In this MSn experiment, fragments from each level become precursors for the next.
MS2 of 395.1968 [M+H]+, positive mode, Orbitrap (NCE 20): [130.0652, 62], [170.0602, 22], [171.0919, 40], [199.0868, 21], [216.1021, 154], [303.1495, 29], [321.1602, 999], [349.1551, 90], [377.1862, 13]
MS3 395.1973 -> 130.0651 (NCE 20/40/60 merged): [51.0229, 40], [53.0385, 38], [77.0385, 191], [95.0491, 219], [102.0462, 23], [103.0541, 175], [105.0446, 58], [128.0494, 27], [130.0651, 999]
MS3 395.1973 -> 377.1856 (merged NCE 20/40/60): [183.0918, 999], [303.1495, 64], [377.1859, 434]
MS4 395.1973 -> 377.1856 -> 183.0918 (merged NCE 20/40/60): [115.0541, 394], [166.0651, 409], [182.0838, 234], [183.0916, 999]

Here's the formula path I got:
C23H27N2O4+ -(C14H19NO4)-> C9H8N+
C23H27N2O4+ -(H2O)-> C23H25N2O3+ -(C11H14O3)-> C12H11N2+
1. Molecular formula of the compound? C23H26N2O4
2. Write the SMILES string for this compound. CCOC(=O)C(Cc1c[nH]c2ccccc12)NC(=O)COc1ccc(CC)cc1
